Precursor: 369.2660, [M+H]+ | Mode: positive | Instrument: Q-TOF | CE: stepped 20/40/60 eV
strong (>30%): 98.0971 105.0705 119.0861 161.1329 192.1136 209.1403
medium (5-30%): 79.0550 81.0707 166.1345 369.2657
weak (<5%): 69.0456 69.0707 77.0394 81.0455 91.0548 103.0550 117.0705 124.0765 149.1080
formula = C22H32N4O
smiles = CC(C)(C)C(NC(=O)N1CCC(Cn2cccn2)CC1)c1cccc(C)c1
